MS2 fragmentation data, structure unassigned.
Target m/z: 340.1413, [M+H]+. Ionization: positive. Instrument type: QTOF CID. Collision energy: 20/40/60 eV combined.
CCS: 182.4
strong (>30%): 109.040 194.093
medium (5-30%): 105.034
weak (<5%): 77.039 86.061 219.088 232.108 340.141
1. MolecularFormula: C17H17N5O3
2. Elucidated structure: Cc1cc(C(=O)N2CCOCC2c2noc(-c3ccccc3)n2)[nH]n1
